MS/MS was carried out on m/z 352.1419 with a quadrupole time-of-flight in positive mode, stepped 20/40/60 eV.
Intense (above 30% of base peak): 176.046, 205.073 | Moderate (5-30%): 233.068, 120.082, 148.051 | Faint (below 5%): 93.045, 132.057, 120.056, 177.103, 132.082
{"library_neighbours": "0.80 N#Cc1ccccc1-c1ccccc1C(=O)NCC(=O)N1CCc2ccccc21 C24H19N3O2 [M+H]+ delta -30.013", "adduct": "[M+H]+", "candidate_formulas": "C14H25NO7S (-1.6 ppm), C11H23ClN7O2P (+2.0 ppm), C18H17N5O3 (+4.2 ppm), C15H19ClFN7 (-8.0 ppm); 62 CHNOPSFCl formulas within 10 ppm", "formula": "C18H17N5O3", "precursor_ion": "C18H18N5O3+", "smiles": "Cn1ncc2c(O)c(C(=O)NCC(=O)N3CCc4ccccc43)cnc21"}
